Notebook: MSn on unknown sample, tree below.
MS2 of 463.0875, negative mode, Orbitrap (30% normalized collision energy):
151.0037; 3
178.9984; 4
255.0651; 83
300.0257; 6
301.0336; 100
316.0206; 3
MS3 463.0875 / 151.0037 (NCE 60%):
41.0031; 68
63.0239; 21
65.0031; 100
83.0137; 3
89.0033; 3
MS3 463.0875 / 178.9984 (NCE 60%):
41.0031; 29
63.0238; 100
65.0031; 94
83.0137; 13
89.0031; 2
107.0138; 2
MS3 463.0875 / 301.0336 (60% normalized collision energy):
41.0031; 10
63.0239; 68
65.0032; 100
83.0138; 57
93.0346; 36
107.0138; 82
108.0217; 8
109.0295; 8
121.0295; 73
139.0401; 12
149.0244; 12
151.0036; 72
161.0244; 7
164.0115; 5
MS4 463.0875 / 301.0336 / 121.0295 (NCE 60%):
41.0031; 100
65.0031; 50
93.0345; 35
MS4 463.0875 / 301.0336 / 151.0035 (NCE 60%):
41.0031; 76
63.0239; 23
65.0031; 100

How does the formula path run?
C21H19O12-, minus C6H10O5 gives C15H9O7-, minus C8H4O5 gives C7H5O2-
adduct: [M-H]-
formula: C21H20O12
smiles: O(c1ccc(-c2oc3cc(O)cc(O)c3c(=O)c2O)cc1O)C1OC(CO)C(O)C(O)C1O
name: Spiraeoside
reported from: Allium cepa, Filipendula ulmaria, Pseudognaphalium affine and 4 more
